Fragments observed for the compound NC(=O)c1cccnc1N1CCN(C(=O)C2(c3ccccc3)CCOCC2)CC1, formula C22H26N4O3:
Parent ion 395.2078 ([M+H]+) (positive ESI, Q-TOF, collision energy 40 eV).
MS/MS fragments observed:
strong (>30%): 91.0554 [C7H7+] 105.0708 [C8H9+] 117.0708 [C9H9+] 131.0865 [C10H11+] 143.0866 [C11H11+] 161.0970 [C11H13O+] 190.0987 [C10H12N3O+]
medium (5-30%): 103.0554 [C8H7+] 128.0627 [C10H8+] 133.0655 [C9H9O+] 135.0562 [C7H7N2O+] 207.1248 [C10H15N4O+]
Ion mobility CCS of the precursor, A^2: 194.2
